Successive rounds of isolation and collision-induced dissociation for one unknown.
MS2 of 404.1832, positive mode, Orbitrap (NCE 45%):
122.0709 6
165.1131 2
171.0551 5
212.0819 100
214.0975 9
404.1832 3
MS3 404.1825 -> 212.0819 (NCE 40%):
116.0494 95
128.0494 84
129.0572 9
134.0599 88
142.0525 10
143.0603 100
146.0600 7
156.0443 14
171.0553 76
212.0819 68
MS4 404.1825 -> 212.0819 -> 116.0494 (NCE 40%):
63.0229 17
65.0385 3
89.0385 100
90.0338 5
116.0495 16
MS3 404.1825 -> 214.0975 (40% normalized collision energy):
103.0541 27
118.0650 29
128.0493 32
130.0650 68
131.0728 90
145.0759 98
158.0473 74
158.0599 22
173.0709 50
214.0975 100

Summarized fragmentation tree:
C21H22N7O2+ -(C9H12N4O)-> C12H10N3O+ -(C4H4N2O)-> C8H6N+
C21H22N7O2+ -(C9H10N4O)-> C12H12N3O+
adduct: [M+H]+
formula: C21H21N7O2
smiles: Cc1nnc(-c2ccc3ccn(CC(=O)N4CCN(c5ncccn5)CC4)c3c2)o1
name: 2-[6-(5-METHYL-1,3,4-OXADIAZOL-2-YL)-1H-INDOL-1-YL]-1-[4-(PYRIMIDIN-2-YL)PIPERAZIN-1-YL]ETHAN-1-ONE
